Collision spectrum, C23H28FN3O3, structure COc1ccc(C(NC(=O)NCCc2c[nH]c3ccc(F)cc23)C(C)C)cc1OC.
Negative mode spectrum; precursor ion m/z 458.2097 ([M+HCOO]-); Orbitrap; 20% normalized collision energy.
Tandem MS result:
mz = [44.9975,177.0817,412.2014];
intensity = [6,43,100];
